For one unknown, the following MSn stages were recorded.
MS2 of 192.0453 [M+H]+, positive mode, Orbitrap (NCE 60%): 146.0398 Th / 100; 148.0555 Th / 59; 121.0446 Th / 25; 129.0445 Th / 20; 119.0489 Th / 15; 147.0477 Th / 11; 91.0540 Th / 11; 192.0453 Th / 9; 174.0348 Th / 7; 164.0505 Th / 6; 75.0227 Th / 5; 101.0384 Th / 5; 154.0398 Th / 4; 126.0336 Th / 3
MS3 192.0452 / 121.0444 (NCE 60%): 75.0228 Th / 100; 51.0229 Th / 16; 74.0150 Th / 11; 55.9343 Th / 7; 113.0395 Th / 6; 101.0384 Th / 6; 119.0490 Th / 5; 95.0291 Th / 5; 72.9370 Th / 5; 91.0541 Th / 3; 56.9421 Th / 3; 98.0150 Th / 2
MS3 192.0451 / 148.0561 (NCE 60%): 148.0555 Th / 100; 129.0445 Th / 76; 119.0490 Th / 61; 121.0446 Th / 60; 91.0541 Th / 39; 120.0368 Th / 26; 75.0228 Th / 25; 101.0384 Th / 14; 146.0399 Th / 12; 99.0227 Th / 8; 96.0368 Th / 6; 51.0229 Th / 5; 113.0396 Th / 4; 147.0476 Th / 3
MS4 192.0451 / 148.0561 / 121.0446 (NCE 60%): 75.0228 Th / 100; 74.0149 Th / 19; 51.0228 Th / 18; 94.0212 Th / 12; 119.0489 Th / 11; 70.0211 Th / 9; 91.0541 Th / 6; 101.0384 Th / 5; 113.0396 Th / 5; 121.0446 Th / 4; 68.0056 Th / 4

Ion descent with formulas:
C10H7FNO2+, minus CO2 gives C9H7FN+, minus CHN gives C8H6F+
{"formula": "C10H6FNO2", "smiles": "O=C(O)c1cc(F)cc2ccncc12", "name": "6-fluoroisoquinoline-8-carboxylic acid"}
